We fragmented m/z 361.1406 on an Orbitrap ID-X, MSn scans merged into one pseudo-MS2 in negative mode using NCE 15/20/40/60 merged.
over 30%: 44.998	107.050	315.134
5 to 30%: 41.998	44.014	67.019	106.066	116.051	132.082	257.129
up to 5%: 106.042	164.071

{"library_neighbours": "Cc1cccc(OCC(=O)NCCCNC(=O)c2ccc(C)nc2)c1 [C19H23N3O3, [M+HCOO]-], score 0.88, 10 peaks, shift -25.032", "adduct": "[M+HCOO]-", "formula": "C17H20N2O4", "neutral_losses": "CH2O2 (formic acid from the adduct) to 315.134", "smiles": "Cc1ccccc1OCC(=O)NCCCNC(=O)c1ccco1"}
